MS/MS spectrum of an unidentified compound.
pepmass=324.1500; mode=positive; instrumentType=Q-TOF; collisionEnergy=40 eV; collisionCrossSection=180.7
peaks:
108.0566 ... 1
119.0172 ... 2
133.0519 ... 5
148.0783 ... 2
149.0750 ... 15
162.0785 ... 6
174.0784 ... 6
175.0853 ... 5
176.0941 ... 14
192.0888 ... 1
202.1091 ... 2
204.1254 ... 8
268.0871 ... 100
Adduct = [M+H]+
Formula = C14H21N5O2S
Smiles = Cc1nc(N2CCS(=O)(=O)CC2)c2cnn(C(C)(C)C)c2n1
